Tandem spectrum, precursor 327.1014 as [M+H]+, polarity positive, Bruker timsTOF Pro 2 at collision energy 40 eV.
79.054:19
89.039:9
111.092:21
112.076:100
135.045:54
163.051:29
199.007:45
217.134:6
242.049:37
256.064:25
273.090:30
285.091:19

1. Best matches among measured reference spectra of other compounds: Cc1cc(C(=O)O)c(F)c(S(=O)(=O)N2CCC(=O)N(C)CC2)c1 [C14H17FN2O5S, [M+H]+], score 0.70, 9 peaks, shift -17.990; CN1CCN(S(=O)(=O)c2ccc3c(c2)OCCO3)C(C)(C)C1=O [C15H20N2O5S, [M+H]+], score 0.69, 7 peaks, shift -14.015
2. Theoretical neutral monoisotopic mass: 326.0936
3. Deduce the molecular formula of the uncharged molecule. C14H18N2O5S
4. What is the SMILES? CN1CCN(S(=O)(=O)c2ccc(CC(=O)O)cc2)CCC1=O
